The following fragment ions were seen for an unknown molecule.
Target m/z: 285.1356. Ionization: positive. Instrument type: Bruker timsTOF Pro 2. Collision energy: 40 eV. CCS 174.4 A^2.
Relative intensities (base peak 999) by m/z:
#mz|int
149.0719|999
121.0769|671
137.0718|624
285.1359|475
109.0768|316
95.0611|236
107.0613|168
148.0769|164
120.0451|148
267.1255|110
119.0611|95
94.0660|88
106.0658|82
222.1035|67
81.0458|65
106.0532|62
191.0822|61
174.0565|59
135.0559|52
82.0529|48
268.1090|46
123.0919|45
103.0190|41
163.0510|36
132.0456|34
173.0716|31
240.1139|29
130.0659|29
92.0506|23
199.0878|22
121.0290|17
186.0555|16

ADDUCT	[M+H]+
FORMULA	C15H16N4O2
SMILES	c1cc(C(N)=O)ccc1NC(=O)C1CCc2nccn2C1
